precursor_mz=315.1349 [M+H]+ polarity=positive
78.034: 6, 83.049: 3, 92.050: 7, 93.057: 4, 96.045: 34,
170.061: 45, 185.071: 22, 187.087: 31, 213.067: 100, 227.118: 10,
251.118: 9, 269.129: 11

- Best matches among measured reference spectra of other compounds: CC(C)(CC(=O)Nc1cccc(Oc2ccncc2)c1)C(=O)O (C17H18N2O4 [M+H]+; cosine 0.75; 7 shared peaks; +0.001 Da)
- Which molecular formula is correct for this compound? C17H18N2O4
- The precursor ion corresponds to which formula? C17H19N2O4+
- Peak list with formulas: 269.129 C16H17N2O2+; 251.118 C16H15N2O+; 227.118 C14H15N2O+; 213.067 C12H9N2O2+; 187.087 C11H11N2O+; 185.071 C11H9N2O+; 170.061 C11H8NO+; 96.045 C5H6NO+
- Substructures: carboxylic acid, amide, benzene ring, pyridine
- Annotated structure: N(C(=O)CC(C)(C)C(=O)O)c1cccc(Oc2ccccn2)c1
- MS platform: Bruker timsTOF Pro 2
- Energy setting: 40 eV
- Collision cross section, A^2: 172.2
